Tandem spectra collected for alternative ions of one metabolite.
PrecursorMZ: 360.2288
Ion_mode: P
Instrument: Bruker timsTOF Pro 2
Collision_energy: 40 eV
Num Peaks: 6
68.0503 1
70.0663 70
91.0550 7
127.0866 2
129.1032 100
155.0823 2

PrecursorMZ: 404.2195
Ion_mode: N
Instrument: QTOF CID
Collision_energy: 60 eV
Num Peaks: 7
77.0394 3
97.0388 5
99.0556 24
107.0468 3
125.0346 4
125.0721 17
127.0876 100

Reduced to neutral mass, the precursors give 359.2215 from 360.2288 as [M+H]+; 359.2213 from 404.2195 as [M+HCOO]-.
{"formula": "C20H29N3O3", "fragments": "from the [M+H]+ precursor, 129.1032 C6H13N2O+; 91.0550 C7H7+; 70.0663 C4H8N+", "smiles": "CNC(=O)C1CCCN1C(=O)NC1CC(OCc2ccccc2)C1(C)C"}
